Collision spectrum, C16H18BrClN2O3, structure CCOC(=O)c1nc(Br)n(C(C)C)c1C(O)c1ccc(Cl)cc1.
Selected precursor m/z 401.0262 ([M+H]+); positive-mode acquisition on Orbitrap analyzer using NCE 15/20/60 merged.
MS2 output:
        m/z  intensidad  asignación
-----------------------------------
   155.0603          33
   164.0262          34
   189.0215          52
   190.0293          41
   268.9474          19 C10H7BrClN2+
   277.9685          27 C11H7BrN2O2+
   340.9686          50 C13H11BrClN2O2+
   383.0156         100 C16H17BrClN2O2+
